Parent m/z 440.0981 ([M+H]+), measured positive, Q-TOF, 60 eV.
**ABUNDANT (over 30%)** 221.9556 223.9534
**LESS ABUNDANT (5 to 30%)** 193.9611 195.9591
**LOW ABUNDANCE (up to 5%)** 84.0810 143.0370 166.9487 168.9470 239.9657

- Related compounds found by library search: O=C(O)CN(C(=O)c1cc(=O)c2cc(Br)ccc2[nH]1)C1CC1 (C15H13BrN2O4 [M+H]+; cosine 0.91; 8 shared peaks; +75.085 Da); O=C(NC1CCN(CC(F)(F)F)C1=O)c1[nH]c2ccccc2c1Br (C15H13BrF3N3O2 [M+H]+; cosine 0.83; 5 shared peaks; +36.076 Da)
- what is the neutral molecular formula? C22H22BrN3O2
- Diagnostic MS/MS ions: 84.0810 = tetrahydropyridinium (piperidine type)
- Predicted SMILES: Cc1cccc(NC2CCN(C(=O)c3cc(=O)c4cc(Br)ccc4[nH]3)CC2)c1
- Compound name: 6-bromo-2-{4-[(3-methylphenyl)amino]piperidine-1-carbonyl}-1,4-dihydroquinolin-4-one
